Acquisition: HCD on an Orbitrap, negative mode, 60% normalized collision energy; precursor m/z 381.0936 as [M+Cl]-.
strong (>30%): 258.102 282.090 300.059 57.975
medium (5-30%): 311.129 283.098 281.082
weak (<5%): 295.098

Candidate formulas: C11H24ClFN4O3S (+0.1 ppm), C14H25F3O2S2 (-1.8 ppm), C20H18N4S (-2.9 ppm), C10H23ClN4O7 (-3.8 ppm); 41 CHNOPSFCl formulas within 5 ppm. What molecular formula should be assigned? C20H18N4S. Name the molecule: N-[4-(9H-beta-carbolin-1-yl)phenyl]-N'-ethylthiourea. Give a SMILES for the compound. CCNC(=S)Nc1ccc(-c2nccc3c2[nH]c2ccccc23)cc1.
